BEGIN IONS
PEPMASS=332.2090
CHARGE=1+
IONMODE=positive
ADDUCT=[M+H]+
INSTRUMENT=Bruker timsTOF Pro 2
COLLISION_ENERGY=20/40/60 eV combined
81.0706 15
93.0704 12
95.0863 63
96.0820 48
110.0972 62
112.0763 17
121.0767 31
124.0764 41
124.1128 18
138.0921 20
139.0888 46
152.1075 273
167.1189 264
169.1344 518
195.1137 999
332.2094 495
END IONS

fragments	195.1137 C10H15N2O2+; 169.1344 C9H17N2O+; 167.1189 C9H15N2O+; 152.1075 C9H14NO+; 95.0863 C7H11+
formula	C17H25N5O2
smiles	CN1CCC2(CCN(C(=O)NC3CCc4[nH]ncc4C3)CC2)C1=O
name	2-methyl-1-oxo-N-(4,5,6,7-tetrahydro-1H-indazol-5-yl)-2,8-diazaspiro[4.5]decane-8-carboxamide
